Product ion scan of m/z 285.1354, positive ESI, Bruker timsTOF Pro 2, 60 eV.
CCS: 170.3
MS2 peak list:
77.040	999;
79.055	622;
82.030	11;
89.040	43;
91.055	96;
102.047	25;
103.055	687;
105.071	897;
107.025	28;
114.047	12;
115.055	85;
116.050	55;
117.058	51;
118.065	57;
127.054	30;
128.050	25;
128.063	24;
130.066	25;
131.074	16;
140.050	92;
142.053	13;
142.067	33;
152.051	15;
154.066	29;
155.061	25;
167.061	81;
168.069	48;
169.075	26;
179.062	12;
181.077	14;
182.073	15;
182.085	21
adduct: [M+H]+
neutral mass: 284.1273
precursor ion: C15H17N4O2+
fragments: 118.065 C8H8N+; 116.050 C8H6N+; 115.055 C9H7+; 105.071 C8H9+; 103.055 C8H7+; 91.055 C7H7+; 79.055 C6H7+; 77.040 C6H5+
diagnostic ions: 91.055 = benzyl/tropylium; 77.040 = phenyl
formula: C15H16N4O2
groups: methoxy, aniline nitrogen, benzene ring, pyrimidine
smiles: COCc1cccc(CNc2ncnc3onc(C)c23)c1
